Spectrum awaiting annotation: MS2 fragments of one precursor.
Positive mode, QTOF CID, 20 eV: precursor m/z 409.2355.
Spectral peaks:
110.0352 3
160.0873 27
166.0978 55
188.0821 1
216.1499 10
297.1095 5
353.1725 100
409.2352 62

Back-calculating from [M+H]+, 409.2355 - 1.0073 yields a neutral mass of 408.2282 Da.
10 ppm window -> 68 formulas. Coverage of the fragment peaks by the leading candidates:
C24H31F3O2 +1.5 ppm, 100%
C20H33N4O3P -2.0 ppm, 100%
C22H28N6O2 +2.1 ppm, 100%
C17H29ClN10 +4.2 ppm, 100%
C26H32O4 -4.5 ppm, 100%
Equally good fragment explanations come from C22H28N6O2 and C26H32O4. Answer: C22H28N6O2, with +2.1 ppm error and RDBE 12.
Product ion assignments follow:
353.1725 C18H21N6O2+, loss of butene (C4H8)
297.1095 C14H13N6O2+, loss of C8H16
216.1499 C13H18N3+, loss of C9H11N3O2
166.0978 C8H12N3O+, loss of C14H17N3O
160.0873 C9H10N3+, loss of C13H19N3O2
Pieces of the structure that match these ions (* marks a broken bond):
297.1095 *n1nccc1NC(=O)C(=O)Nc1cc(-c2ccccc2)nn1*
216.1499 *Nc1cc(-c2ccccc2)nn1C(C)(C)C
166.0978 *C(=O)Nc1ccnn1CC(C)C
160.0873 *Nc1cc(-c2ccccc2)nn1*
So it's CC(C)Cn1nccc1NC(=O)C(=O)Nc1cc(-c2ccccc2)nn1C(C)(C)C, which fits C22H28N6O2.
